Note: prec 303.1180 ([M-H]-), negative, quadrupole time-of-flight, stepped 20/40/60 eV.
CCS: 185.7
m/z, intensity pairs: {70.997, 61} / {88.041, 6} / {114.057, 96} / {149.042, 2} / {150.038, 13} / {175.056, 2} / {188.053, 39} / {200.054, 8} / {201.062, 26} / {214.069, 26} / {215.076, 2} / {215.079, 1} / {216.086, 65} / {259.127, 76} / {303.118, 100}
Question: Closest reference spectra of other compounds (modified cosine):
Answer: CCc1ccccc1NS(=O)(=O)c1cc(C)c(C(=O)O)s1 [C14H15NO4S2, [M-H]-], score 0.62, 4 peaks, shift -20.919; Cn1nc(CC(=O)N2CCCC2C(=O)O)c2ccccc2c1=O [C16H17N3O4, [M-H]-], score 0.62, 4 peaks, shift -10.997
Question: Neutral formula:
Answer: C16H20N2O2S
Question: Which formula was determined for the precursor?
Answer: C16H19N2O2S-
Question: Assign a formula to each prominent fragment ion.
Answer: 259.127 C15H19N2S-; 216.086 C13H14NS-; 114.057 C5H8NO2-
Question: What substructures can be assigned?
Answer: carboxylic acid, tertiary amine, benzene ring, thiazole
Question: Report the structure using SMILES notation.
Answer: Cc1ccc(-c2nc(C)c(C(C)N(C)CC(=O)O)s2)cc1
Question: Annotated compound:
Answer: 2-[methyl({1-[4-methyl-2-(4-methylphenyl)-1,3-thiazol-5-yl]ethyl})amino]acetic acid
